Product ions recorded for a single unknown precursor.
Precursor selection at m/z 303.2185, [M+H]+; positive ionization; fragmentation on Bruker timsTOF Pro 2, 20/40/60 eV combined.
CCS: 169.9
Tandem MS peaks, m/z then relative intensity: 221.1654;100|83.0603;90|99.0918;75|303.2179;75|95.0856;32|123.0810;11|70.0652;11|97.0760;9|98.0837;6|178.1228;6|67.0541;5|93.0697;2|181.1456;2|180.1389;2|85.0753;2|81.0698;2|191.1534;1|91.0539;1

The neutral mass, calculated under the [M+H]+ assumption, is 303.2185 - 1.0073 = 302.2112 Da.
formula_candidates=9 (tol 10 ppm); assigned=C17H26N4O; error=+1.9 ppm; rdbe=7
Top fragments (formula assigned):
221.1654 C13H21N2O+, loss of C4H6N2
123.0810 C8H11O+, loss of C9H16N4
99.0918 C5H11N2+, loss of C12H16N2O
95.0856 C7H11+, loss of C10H16N4O
83.0603 C4H7N2+, loss of C13H20N2O
Structure: CN1CCN(C(=O)CC2=CCCCC2)CC1c1nccn1C (C17H26N4O).
